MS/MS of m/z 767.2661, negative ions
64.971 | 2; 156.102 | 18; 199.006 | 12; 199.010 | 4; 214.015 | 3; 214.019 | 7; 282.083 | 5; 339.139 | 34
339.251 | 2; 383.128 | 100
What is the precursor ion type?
[2M-H]-
Neutral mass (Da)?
384.1355
Formula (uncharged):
C17H24N2O6S
What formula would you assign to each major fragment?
383.128 C17H23N2O6S-, 214.019 C8H8NO4S-, 199.006 C8H7O4S-, 156.102 C8H14NO2-
RDBE:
7
Resolved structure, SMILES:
C(C)N(CC(=O)O)C1CCN(S(=O)(=O)c2ccc3c(c2)OCCO3)CC1
Instrument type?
Bruker timsTOF Pro 2
Which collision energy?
60 eV
CCS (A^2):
255.4
